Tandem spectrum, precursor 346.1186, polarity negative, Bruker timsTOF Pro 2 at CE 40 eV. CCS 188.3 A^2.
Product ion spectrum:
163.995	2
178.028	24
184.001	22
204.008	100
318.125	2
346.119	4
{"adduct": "[M-H]-", "formula": "C15H17F4N3O2", "smiles": "CN1CCCN(C(=O)C(=O)Nc2ccc(F)c(C(F)(F)F)c2)CC1"}
